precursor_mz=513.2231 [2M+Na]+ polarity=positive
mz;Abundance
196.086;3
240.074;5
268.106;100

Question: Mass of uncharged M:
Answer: 245.1164
Question: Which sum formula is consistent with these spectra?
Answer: C13H15N3O2
Question: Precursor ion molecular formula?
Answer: C26H30N6NaO4+
Question: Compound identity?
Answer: ethyl 5-amino-1-(4-methylphenyl)-1H-imidazole-4-carboxylate
Question: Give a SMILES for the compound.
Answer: CCOC(=O)c1ncn(-c2ccc(C)cc2)c1N
Question: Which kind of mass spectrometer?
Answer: Bruker timsTOF Pro 2
Question: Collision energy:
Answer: 40 eV
Question: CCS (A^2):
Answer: 244.0
